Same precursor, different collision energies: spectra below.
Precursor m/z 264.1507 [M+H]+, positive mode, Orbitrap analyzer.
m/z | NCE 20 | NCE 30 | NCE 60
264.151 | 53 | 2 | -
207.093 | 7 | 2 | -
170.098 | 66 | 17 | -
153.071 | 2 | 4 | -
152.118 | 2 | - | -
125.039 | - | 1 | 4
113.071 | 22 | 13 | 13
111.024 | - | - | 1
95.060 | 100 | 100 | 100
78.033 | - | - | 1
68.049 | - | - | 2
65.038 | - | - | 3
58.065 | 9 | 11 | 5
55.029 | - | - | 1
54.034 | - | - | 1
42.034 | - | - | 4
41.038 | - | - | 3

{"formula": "C14H18FN3O", "smiles": "Cc1cc(CNC(C)COc2ccc(F)cc2)n[nH]1"}
